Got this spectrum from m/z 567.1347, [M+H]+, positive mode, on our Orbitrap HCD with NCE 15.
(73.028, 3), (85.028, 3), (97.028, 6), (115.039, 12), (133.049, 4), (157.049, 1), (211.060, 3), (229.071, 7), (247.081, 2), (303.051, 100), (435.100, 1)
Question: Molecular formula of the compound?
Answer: C25H26O15
Question: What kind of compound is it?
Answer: Flavonoid glycosides
Question: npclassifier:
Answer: Shikimates and Phenylpropanoids / Flavonoids
Question: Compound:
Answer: Quercetin 3-xylosyl-(1->2)-alpha-L-arabinofuranoside
Question: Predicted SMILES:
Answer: O=c1c(OC2OC(CO)C(O)C2OC2OCC(O)C(O)C2O)c(-c2ccc(O)c(O)c2)oc2cc(O)cc(O)c12
Question: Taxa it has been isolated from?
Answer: Persoonia gunnii, Cenarrhenes nitida, Bellendena montana and 1 more
